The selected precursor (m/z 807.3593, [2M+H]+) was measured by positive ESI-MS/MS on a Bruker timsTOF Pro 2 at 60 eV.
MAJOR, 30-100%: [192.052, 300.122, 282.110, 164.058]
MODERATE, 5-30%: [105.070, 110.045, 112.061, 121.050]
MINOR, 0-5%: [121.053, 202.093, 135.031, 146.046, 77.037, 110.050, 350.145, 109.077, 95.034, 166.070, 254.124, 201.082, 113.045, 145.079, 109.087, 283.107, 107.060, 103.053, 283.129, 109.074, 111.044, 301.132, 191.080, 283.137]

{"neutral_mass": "403.1757", "formula": "C21H21N7O2", "groups": "amide; aniline nitrogen; benzene ring", "smiles": "CC(Nc1ccc(NC(=O)CCc2nc(-c3nnc[nH]3)no2)cc1)c1ccccc1", "name": "N-{4-[(1-phenylethyl)amino]phenyl}-3-[3-(4H-1,2,4-triazol-3-yl)-1,2,4-oxadiazol-5-yl]propanamide"}
